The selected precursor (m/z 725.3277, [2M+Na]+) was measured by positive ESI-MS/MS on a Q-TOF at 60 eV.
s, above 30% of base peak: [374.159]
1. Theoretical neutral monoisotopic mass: 351.1695
2. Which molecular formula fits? C19H21N5O2
3. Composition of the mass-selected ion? C38H42N10NaO4+
4. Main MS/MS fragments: 374.159 C19H21N5NaO2+
5. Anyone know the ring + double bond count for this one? 12
